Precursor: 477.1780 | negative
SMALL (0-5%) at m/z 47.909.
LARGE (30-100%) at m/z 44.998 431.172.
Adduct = [M+HCOO]-
Neutral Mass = 432.1798
Formula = C24H24N4O4
Smiles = CC(C)Cc1nnc(-c2cc3ccccc3n2CC(=O)NCc2ccc3c(c2)OCO3)o1
Instrument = Orbitrap ID-X
Collision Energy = NCE 20%
